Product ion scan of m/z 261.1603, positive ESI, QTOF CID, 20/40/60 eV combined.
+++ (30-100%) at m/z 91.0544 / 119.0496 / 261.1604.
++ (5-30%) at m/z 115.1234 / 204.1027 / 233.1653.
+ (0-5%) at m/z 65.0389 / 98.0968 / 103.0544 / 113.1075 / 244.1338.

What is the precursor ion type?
[M+H]+
Monoisotopic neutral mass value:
260.1525
Write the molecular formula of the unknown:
C15H20N2O2
Key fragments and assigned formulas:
244.1338 C15H18NO2+, 233.1653 C14H21N2O+, 204.1027 C12H14NO2+, 119.0496 C8H7O+, 115.1234 C6H15N2+, 98.0968 C6H12N+, 91.0544 C7H7+, 65.0389 C5H5+
Compound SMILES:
CC1CN(C(=O)C2Cc3ccccc3O2)CC(C)N1
